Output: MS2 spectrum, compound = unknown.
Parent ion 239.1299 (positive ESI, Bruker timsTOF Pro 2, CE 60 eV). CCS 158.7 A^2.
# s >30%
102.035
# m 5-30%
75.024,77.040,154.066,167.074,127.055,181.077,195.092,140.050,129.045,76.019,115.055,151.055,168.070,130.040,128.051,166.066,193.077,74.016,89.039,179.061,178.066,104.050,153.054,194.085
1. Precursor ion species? [M+H-H2O]+
2. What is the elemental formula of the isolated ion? C14H15N4+
3. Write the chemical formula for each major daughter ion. 102.035 C7H4N+; 77.040 C6H5+; 75.024 C6H3+
4. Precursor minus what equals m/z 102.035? C7H11N3
5. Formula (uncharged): C14H16N4O
6. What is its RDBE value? 9
7. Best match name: 2-[4-(2-hydroxy-2-methylbutyl)-1H-1,2,3-triazol-1-yl]benzonitrile
8. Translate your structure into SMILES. CCC(C)(O)Cc1cn(-c2ccccc2C#N)nn1
